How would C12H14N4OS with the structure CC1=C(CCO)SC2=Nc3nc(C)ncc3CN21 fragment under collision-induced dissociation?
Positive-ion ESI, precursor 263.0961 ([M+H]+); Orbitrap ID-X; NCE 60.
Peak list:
43.018	32	C2H3O+
115.021	47	C5H7OS+
147.079	88
149.082	20	C7H9N4+
173.082	35
178.031	18	C7H6N4S+
190.043	16
191.051	32
195.059	14
199.098	100	C11H11N4+
200.106	12	C11H12N4+
222.070	16
231.070	33	C11H11N4S+
232.078	69	C11H12N4S+
245.086	15	C12H13N4S+
263.096	22	C12H15N4OS+
